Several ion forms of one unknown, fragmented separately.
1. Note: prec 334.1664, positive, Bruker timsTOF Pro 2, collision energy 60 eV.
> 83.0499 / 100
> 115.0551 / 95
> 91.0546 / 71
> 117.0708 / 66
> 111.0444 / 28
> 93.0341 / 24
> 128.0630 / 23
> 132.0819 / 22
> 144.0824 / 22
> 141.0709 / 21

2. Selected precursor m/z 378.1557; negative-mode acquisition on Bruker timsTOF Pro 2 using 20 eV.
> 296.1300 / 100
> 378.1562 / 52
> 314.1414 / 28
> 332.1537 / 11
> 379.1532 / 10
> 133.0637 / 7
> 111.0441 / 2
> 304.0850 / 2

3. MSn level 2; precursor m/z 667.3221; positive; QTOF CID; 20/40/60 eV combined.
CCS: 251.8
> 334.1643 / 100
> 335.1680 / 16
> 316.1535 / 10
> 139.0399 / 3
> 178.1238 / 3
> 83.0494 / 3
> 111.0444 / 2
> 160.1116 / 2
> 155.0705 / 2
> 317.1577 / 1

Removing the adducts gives 333.1591 from 334.1664 as [M+H]+, 333.1575 from 378.1557 as [M+HCOO]-, 333.1574 from 667.3221 as [2M+H]+.
Q: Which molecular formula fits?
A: C18H23NO5
Q: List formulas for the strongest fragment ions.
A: from the [M+H]+ precursor, 117.0708 C9H9+; 115.0551 C9H7+; 111.0444 C6H7O2+; 91.0546 C7H7+; 83.0499 C5H7O+
Q: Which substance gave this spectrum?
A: (1R,2S,3R)-5-(2-methyl-2-phenylmorpholine-4-carbonyl)cyclohex-4-ene-1,2,3-triol
Q: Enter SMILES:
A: CC1(c2ccccc2)CN(C(=O)C2=CC(O)C(O)C(O)C2)CCO1
